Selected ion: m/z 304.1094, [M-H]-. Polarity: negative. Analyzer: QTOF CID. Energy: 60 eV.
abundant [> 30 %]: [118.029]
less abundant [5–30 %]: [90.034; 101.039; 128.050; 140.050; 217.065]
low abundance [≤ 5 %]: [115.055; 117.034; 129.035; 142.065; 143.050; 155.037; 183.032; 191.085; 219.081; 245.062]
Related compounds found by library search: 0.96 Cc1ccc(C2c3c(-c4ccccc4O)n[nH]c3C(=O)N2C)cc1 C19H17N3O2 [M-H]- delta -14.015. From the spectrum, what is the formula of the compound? C18H15N3O2. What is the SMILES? CN1C(=O)c2[nH]nc(-c3ccccc3O)c2C1c1ccccc1.
